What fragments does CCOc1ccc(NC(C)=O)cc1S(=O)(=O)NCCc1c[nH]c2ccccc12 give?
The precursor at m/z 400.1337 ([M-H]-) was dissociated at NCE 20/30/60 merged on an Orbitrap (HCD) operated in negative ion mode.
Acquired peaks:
strong (>30%): 400.132 257.058 229.027 212.996 163.050
medium (5-30%): 358.121 228.019 215.048 211.017 187.017 186.009
weak (<5%): 372.100 194.986 169.006 165.042 150.055 77.965
